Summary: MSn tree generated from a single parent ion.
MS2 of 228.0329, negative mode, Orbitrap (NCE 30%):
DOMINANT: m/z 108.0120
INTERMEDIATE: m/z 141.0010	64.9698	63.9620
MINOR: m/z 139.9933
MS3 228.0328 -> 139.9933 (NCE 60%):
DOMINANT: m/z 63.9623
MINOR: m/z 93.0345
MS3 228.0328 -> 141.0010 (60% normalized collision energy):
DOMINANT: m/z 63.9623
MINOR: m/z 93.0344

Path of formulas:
C9H10NO4S- -(C3H6NO2)-> C6H4O2S-
C9H10NO4S- -(C3H5NO2)-> C6H5O2S-
Adduct: [M-H]-
Formula: C9H11NO4S
Smiles: CN(C)S(=O)(=O)c1cccc(C(=O)O)c1
